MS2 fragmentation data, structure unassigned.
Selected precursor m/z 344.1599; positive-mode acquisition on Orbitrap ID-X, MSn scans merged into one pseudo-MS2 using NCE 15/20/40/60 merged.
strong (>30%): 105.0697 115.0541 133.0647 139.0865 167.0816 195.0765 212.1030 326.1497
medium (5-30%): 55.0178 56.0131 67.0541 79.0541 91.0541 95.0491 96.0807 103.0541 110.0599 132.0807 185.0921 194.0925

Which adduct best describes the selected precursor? [M+H]+. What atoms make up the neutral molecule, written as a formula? C18H21N3O4. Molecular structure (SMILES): c12ccccc1C(NC(=O)CN1C(=O)NC3(CCCC3)C1=O)C(O)C2.
